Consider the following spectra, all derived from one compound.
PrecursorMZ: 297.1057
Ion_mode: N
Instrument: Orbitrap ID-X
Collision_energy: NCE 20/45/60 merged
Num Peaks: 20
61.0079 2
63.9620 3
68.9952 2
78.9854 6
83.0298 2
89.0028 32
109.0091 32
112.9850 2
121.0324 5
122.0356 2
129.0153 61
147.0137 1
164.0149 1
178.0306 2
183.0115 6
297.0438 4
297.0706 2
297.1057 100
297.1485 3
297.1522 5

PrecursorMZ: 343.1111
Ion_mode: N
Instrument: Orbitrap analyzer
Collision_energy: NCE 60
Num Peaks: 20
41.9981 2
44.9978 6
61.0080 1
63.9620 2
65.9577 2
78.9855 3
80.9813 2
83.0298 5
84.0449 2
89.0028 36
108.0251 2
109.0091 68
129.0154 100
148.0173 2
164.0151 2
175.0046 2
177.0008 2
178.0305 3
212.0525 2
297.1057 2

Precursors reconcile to 298.1130 from 297.1057 as [M-H]-; 298.1129 from 343.1111 as [M+HCOO]-.
{"formula": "C14H16F2N2O3", "fragments": "from the [M-H]- precursor, 129.0153 C6H3F2O-, 109.0091 C6H2FO-, 89.0028 C6HO-", "smiles": "CC(CN1CCCC1=O)NC(=O)c1c(F)ccc(O)c1F"}
